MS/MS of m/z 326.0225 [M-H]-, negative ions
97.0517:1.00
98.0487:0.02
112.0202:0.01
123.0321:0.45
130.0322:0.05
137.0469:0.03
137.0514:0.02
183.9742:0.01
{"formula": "C12H11Cl2N5O2", "fragments": "137.0469 C5H5N4O-; 123.0321 C4H3N4O-; 97.0517 C3H5N4-", "smiles": "Cc1nc(NC(=O)CNC(=O)c2ccc(Cl)cc2Cl)n[nH]1", "instrument": "Bruker timsTOF Pro 2", "collision_energy": "60 eV", "ccs": "175.1"}
